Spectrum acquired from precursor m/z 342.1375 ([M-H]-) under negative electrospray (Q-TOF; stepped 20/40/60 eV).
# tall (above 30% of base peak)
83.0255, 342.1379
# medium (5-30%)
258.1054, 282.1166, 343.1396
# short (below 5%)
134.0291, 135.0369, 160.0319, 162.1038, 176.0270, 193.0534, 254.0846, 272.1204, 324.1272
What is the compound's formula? C17H18FN5O2. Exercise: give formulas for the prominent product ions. 324.1272 C17H15FN5O-, 282.1166 C15H13FN5-, 258.1054 C14H13FN3O-, 135.0369 C7H4FN2-, 83.0255 C3H3N2O-. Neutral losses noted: H2O (water) to 324.1272. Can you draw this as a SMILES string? Cc1nc(C2(NC(=O)c3cc(F)cc4[nH]cnc34)CCCCC2)no1.
